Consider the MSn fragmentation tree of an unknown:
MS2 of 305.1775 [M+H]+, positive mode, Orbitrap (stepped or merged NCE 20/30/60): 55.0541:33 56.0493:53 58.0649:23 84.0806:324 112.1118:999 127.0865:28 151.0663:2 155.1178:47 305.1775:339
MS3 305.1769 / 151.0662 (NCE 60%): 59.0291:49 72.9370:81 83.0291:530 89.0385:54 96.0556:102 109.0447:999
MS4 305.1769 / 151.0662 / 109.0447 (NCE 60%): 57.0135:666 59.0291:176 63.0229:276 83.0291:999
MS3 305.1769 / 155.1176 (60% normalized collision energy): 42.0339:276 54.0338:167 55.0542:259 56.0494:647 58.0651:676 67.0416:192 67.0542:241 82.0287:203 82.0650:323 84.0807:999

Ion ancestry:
C16H22FN4O+, minus C8H14N2O gives C8H8FN2+, minus CH2N2 gives C7H6F+
Question: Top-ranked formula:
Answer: C16H21FN4O
Question: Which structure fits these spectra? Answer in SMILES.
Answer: CCN1CCCC1CNc1nnc(Cc2ccccc2F)o1
